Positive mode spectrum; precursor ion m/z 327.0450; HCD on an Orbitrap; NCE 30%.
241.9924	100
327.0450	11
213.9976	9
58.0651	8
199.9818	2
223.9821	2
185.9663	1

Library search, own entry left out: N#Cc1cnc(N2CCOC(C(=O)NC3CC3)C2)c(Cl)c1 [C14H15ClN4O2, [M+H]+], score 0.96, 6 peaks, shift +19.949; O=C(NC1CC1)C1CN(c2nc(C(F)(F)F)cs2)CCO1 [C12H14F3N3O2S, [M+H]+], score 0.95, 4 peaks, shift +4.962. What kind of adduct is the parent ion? [M+H]+. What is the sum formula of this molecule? C12H15BrN4O2. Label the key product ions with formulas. 241.9924 C8H9BrN3O+; 213.9976 C7H9BrN3+; 58.0651 C3H8N+. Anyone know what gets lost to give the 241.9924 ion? C4H7NO. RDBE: 7. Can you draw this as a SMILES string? O=C(NC1CC1)C1CN(c2ncc(Br)cn2)CCO1.
